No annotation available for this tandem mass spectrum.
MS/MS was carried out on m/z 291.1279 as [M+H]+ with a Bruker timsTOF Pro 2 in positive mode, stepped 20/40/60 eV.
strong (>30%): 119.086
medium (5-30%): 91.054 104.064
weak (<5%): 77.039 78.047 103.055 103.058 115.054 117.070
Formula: C14H18N4OS
Smiles: Cc1ccc(C)c(CSc2nnc(C)n2CC(N)=O)c1
